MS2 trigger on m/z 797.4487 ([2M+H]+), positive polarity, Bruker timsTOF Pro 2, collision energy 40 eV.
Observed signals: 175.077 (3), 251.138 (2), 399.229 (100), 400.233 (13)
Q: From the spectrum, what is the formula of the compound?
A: C23H30N2O4
Q: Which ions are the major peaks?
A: 399.229 C23H31N2O4+, 175.077 C11H11O2+
Q: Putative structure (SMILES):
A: C1CN(C(=O)C2(Cc3ccc(O)cc3)CC2)CCC12CN(C(C)=O)C1COCC12
